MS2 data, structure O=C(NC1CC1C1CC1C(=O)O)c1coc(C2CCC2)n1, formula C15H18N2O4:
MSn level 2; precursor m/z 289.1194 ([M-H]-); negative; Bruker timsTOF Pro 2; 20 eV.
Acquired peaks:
+++ >30%: [217.099 [C12H13N2O2-]	245.129 [C14H17N2O2-]]
++ 5-30%: [289.122 [C15H17N2O4-]	189.065	122.062 [C7H8NO-]	243.079 [C13H11N2O3-]]
+ <5%: [191.082 [C10H11N2O2-]	136.028 [C6H4N2O2-]	136.030	136.021	163.053 [C8H7N2O2-]	136.040 [C7H6NO2-]]
CCS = 176.6
